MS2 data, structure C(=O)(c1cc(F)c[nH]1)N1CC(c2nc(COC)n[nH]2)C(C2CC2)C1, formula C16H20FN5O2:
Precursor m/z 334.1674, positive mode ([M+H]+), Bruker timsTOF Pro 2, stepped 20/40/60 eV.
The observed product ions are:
80.050:5 110.097:5[C7H12N+] 112.020:10[C5H3FNO+] 121.078:4 122.097:4[C8H12N+] 133.064:4 133.077:15 134.082:9 147.083:5 160.087:6[C9H10N3+] 162.103:20 163.124:18[C10H15N2+] 174.103:5 191.130:11 194.130:5 217.109:21 223.156:100 249.135:52[C12H17N4O2+] 302.142:10[C15H17FN5O+] 334.168:39[C16H21FN5O2+]
CCS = 179.6
